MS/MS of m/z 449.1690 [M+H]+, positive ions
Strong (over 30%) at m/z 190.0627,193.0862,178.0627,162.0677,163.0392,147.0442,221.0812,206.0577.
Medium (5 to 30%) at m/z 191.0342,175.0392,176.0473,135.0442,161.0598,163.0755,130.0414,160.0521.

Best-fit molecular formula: C23H23F3N2O4. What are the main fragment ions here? 221.0812 C12H13O4+, 206.0577 C11H10O4+, 193.0862 C11H13O3+, 190.0627 C11H10O3+, 178.0627 C10H10O3+, 163.0392 C9H7O3+, 162.0677 C10H10O2+, 147.0442 C9H7O2+. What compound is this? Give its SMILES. COc1cc(C=CC(=O)NCCn2c(C(F)(F)F)cc3ccccc32)cc(OC)c1OC. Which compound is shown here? TG6-10-1. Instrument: Orbitrap ID-X. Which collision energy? NCE 60.
